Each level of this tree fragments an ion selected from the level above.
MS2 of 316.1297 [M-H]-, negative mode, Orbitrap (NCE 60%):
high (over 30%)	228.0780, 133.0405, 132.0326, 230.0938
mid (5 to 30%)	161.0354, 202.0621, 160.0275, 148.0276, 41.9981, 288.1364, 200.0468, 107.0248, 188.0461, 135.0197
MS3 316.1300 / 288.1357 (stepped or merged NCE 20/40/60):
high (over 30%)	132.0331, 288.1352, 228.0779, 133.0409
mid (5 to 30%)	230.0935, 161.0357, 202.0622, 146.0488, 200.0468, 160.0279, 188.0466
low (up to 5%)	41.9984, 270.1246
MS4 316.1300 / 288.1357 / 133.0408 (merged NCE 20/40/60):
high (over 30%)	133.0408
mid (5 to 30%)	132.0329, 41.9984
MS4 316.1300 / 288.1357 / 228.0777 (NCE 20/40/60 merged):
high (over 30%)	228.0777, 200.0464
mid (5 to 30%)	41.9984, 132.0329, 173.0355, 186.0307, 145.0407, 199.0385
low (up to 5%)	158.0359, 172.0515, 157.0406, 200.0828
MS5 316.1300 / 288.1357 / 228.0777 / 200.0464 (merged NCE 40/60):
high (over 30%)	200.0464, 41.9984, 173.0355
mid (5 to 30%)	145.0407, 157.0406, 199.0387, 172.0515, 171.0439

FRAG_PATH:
C16H18N3O4-, minus CO gives C15H18N3O3-, minus C8H13NO2 gives C7H5N2O-
C16H18N3O4-, minus CO gives C15H18N3O3-, minus C3H8O gives C12H10N3O2-, minus C2H4 gives C10H6N3O2-
Write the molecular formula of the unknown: C16H19N3O4. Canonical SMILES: CC(C)(O)C1CCCN1C(=O)c1ccc2[nH]c(=O)c(=O)[nH]c2c1.
